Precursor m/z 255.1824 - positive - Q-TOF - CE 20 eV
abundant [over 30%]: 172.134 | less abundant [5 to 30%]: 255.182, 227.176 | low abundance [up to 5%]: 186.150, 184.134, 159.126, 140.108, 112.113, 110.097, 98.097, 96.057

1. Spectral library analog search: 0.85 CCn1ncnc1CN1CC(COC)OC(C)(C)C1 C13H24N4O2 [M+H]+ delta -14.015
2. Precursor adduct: [M+H]+
3. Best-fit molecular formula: C12H22N4O2
4. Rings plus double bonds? 4
5. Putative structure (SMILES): COCC1CN(Cc2cnnn2C)CC(C)(C)O1
6. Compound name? 6-(methoxymethyl)-2,2-dimethyl-4-[(1-methyl-1H-1,2,3-triazol-5-yl)methyl]morpholine
